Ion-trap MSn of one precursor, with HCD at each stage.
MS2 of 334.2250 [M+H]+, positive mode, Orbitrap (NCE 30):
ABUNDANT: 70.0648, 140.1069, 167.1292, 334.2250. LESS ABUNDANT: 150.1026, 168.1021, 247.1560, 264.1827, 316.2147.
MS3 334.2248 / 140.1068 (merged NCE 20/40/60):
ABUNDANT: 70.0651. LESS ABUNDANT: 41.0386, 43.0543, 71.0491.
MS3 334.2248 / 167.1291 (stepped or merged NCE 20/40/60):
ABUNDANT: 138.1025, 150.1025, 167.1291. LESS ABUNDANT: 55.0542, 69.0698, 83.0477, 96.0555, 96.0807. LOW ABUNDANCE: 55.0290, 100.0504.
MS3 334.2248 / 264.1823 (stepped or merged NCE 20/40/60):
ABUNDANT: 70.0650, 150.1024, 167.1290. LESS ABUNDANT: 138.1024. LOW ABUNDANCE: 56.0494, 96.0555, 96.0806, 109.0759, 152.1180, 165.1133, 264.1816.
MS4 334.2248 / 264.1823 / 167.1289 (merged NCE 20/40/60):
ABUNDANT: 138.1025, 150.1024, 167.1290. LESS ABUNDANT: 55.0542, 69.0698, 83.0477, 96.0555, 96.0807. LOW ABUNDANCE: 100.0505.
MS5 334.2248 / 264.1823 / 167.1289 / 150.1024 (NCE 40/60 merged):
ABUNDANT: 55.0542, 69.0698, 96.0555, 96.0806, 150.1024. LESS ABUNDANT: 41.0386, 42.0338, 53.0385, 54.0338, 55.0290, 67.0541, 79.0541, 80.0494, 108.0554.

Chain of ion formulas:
C17H28N5O2+, minus C9H14N4O gives C8H14NO+
C17H28N5O2+, minus C9H13NO2 gives C8H15N4+
C17H28N5O2+, minus C4H6O gives C13H22N5O+, minus C5H7NO gives C8H15N4+, minus H3N gives C8H12N3+
- Best-fit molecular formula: C17H27N5O2
- Report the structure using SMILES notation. CCCC(=O)N1CCCC1C(=O)NCc1nnc2n1CCCCC2
